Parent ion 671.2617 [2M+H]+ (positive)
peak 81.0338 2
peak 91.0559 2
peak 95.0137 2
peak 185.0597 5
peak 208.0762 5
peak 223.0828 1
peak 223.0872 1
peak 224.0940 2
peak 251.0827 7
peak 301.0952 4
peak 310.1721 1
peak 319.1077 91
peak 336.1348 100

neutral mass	335.1270
formula	C19H17N3O3
smiles	NCc1cccc(C(=O)Nc2ccc(NC(=O)c3ccco3)cc2)c1
instrument	Bruker timsTOF Pro 2
collision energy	stepped 20/40/60 eV
ccs	250.6
